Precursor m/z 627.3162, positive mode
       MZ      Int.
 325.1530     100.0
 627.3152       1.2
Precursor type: [2M+Na]+. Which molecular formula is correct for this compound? C17H22N2O3. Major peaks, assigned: 325.1530 C17H22N2NaO3+. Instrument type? Bruker timsTOF Pro 2. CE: 20 eV. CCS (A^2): 263.6.
